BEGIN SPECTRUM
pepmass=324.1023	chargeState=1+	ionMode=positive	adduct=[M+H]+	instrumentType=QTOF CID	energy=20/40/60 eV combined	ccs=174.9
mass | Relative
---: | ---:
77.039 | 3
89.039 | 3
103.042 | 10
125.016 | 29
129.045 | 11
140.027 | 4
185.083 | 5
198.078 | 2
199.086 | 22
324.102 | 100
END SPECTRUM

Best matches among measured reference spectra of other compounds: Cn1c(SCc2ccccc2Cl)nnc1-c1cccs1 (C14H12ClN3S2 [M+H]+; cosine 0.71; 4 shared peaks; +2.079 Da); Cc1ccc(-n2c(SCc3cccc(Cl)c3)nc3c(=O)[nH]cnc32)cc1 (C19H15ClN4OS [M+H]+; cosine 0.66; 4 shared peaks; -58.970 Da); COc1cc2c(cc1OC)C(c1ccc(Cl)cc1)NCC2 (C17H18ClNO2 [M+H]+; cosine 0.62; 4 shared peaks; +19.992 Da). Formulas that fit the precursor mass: C14H17N3O4S (+3.2 ppm), C17H14ClN5 (+3.9 ppm), C11H21N3O4S2 (-7.2 ppm); 65 CHNOPSFCl formulas within 10 ppm. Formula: C17H14ClN5. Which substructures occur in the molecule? benzene ring; aryl chloride. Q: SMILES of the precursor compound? Cc1nnc2c3ccccc3c(NCc3ccccc3Cl)nn12.
